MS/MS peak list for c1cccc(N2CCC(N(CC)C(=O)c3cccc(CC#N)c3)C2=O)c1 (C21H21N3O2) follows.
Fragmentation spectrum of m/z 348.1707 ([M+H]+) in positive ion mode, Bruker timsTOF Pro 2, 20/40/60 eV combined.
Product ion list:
strong (>30%): 116.050 [C8H6N+] 144.046 [C9H6NO+]
medium (5-30%): 89.039 [C7H5+] 203.118 [C12H15N2O+] 348.171 [C21H22N3O2+]
weak (<5%): 106.065 [C7H8N+]
